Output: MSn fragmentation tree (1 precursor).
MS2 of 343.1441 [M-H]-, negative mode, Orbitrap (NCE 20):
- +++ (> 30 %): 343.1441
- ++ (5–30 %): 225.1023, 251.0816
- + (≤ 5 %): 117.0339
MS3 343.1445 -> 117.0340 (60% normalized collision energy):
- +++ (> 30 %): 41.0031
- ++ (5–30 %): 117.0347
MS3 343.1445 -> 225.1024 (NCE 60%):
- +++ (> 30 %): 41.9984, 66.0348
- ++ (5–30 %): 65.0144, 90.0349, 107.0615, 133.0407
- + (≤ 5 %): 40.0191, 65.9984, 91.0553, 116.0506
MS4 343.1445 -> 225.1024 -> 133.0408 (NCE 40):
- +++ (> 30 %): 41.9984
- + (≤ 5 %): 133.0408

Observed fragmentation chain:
C22H19N2O2- -(C14H14N2O)-> C8H5O-
C22H19N2O2- -(C8H6O)-> C14H13N2O- -(C7H8)-> C7H5N2O-
Q: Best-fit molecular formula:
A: C22H20N2O2
Q: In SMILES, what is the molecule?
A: Cc1ccccc1C(=O)Nc1cccc(NC(=O)Cc2ccccc2)c1
